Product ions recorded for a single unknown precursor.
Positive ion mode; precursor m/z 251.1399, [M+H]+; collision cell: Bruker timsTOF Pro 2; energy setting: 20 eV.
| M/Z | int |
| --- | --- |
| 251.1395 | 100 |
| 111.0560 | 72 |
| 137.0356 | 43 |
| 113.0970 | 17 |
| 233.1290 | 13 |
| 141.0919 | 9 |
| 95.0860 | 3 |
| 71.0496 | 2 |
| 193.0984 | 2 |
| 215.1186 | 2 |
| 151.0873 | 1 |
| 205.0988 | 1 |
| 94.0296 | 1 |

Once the [M+H]+ adduct is accounted for, M = 251.1399 - 1.0073 = 250.1326 Da.
Mass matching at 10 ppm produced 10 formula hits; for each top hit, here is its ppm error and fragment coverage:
C11H23O4P -3.1 ppm, 55%
C13H18N2O3 +3.5 ppm, 99%
C8H19ClN6O +6.9 ppm, 54%
C7H19N6O2P +7.6 ppm, 74%
Most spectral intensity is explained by C13H18N2O3; it sits at +3.5 ppm with RDBE 6.
Fragment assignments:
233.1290 C13H17N2O2+, loss of water (H2O)
141.0919 C8H13O2+, loss of C5H6N2O
137.0356 C6H5N2O2+, loss of C7H14O
113.0970 C7H13O+, loss of C6H6N2O2
111.0560 C5H7N2O+, loss of C8H12O2
All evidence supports C13H18N2O3 with the connectivity C1(CC)OCCCC1C(=O)Nc1ncccc1O.
